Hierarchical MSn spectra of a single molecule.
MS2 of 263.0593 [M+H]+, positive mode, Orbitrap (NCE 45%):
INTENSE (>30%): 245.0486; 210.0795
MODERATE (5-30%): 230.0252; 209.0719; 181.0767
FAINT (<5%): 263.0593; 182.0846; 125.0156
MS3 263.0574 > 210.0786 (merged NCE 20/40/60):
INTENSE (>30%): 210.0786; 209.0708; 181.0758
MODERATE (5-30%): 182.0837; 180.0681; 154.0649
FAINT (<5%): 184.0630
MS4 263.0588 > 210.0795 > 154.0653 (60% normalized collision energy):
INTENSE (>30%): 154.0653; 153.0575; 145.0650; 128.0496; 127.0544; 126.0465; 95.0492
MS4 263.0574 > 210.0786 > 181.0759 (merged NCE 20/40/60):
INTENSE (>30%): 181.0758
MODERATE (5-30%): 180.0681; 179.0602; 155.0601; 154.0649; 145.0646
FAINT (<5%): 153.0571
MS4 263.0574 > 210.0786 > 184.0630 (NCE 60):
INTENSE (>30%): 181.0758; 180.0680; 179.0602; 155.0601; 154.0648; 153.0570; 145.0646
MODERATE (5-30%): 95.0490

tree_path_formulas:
C13H12ClN2O2+ -(ClH2O)-> C13H10N2O+ -(CHO)-> C12H9N2+
C13H12ClN2O2+ -(ClH2O)-> C13H10N2O+ -(C2H2)-> C11H8N2O+
1. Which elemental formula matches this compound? C13H11ClN2O2
2. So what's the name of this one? Clonixin
3. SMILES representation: Cc1c(Cl)cccc1Nc1ncccc1C(=O)O
